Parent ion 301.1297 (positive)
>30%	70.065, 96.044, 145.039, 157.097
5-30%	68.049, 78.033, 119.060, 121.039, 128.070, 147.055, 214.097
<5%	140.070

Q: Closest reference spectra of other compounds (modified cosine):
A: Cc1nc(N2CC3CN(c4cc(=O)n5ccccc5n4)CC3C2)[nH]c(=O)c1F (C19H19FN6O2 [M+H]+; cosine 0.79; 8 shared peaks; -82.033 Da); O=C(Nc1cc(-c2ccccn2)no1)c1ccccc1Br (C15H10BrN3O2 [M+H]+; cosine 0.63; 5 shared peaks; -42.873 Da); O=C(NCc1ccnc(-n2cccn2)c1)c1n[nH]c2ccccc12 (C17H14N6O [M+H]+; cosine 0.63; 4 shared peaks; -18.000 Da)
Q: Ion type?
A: [M+H]+
Q: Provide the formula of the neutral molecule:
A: C15H16N4O3
Q: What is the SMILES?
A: C1CN(C2CCN(c3cc(=O)n4ccccc4n3)C2)C(=O)O1
Q: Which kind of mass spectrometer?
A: Orbitrap ID-X
Q: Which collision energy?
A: NCE 60%
